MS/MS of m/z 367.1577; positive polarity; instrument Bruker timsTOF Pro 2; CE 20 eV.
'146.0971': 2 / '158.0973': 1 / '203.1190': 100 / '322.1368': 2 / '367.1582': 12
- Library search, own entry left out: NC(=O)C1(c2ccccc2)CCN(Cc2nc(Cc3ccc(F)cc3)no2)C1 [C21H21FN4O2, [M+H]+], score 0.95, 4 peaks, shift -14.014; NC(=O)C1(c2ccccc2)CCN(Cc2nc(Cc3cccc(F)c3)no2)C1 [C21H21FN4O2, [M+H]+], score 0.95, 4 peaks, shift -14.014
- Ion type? [M+H]+
- Provide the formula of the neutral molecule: C20H19FN4O2
- Substructure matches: amide, tertiary amine, benzene ring, pyrrolidine, aryl fluoride
- Identify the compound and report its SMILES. c1cccc(C2(C(N)=O)CCN(Cc3nnc(-c4cccc(F)c4)o3)C2)c1
